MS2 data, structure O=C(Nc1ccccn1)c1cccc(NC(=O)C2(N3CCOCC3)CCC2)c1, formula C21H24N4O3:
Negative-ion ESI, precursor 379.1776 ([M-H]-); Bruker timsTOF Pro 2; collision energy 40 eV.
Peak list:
strong (>30%): 212.0831 [C12H10N3O-] 238.0624 [C13H8N3O2-] 351.1469 [C19H19N4O3-]
medium (5-30%): 238.0987 [C14H12N3O-] 264.0781 [C15H10N3O2-] 379.1777 [C21H23N4O3-]
weak (<5%): 119.0251 [C6H3N2O-] 321.1354 [C18H17N4O2-]
CCS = 201.0
